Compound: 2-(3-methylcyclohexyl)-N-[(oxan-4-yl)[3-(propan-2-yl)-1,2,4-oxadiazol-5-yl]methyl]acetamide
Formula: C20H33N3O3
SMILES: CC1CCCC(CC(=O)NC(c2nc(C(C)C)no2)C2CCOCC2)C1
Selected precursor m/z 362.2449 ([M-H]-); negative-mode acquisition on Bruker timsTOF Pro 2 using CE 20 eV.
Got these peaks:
[154.124, 59.8%]
[155.081, 12.0%]
[293.188, 56.1%]
[362.247, 100.0%]
CCS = 199.1
